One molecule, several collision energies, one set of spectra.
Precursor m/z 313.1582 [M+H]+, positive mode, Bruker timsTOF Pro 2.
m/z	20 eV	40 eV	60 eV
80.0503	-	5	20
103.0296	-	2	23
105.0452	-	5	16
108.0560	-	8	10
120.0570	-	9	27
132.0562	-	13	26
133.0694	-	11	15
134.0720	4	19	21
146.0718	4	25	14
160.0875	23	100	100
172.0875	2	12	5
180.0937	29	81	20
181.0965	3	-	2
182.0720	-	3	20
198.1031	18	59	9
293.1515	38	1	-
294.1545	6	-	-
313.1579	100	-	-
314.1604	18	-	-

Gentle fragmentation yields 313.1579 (C16H18FN6+) as the main ion, while stronger fragmentation makes 160.0875 (C9H10N3+) the main ion.
{"formula": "C16H17FN6", "smiles": "CN(CC1CC(F)CN1c1cccnn1)c1ccc(C#N)cn1"}
